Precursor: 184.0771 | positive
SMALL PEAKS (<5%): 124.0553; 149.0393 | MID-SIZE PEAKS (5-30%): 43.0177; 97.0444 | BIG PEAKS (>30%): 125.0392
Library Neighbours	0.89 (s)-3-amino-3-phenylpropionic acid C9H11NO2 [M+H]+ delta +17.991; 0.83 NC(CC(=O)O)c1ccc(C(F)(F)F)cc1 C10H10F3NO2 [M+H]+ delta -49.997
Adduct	[M+H]+
Formula	C9H10FNO2
Smiles	NC(CC(=O)O)c1cccc(F)c1
Name	3-amino-3-(3-fluorophenyl)propanoic acid
Instrument	Orbitrap ID-X
Collision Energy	30% (normalized)
